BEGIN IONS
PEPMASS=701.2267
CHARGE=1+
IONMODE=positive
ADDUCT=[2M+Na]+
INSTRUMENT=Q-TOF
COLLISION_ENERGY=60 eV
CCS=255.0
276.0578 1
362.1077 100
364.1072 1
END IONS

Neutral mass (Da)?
339.1183
Elemental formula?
C19H15F2N3O
Major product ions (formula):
362.1077 C19H15F2N3NaO+
